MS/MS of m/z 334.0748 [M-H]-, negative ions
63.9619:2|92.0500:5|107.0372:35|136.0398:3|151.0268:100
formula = C16H17NO5S
fragments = 151.0268 C7H5NO3-, 136.0398 C7H6NO2-, 107.0372 C6H5NO-, 92.0500 C6H6N-
smiles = COc1ccc(C(=O)O)cc1NS(=O)(=O)CCc1ccccc1
instrument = Orbitrap ID-X
collision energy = 60% (normalized)
